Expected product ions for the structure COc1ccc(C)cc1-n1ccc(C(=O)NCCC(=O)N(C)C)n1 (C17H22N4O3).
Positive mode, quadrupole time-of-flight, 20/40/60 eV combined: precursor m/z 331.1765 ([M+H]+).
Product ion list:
Strong (>30%): [215.0824 [C12H11N2O2+] / 286.1192 [C15H16N3O3+]]
Medium (5-30%): [143.0613 [C9H7N2+] / 172.0640 [C10H8N2O+] / 200.0589 [C11H8N2O2+] / 244.1086 [C13H14N3O2+]]
